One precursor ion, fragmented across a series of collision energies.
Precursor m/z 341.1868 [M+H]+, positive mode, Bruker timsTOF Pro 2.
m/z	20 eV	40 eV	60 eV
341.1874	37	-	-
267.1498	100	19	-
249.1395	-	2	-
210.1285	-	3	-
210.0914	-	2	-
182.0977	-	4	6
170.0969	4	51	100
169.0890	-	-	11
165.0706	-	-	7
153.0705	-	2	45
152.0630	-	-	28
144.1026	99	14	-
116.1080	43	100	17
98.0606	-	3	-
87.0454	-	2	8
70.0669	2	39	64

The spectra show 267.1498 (C17H19N2O+) as the strongest signal at low energy, with 170.0969 (C12H12N+) taking its place at high energy.
1. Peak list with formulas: 267.1498 C17H19N2O+; 170.0969 C12H12N+; 169.0890 C12H11N+; 153.0705 C12H9+; 152.0630 C12H8+; 144.1026 C7H14NO2+; 116.1080 C6H14NO+; 70.0669 C4H8N+
2. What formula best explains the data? C20H24N2O3
3. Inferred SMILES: CCOC(=O)C(C)(C)NCC(=O)Nc1ccccc1-c1ccccc1
